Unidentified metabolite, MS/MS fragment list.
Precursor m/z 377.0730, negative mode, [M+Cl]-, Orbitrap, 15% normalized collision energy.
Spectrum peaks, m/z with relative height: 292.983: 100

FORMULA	C18H18N2O3S
SMILES	COc1ccc(C(C)NC(=O)c2ccc3ncsc3c2)cc1OC
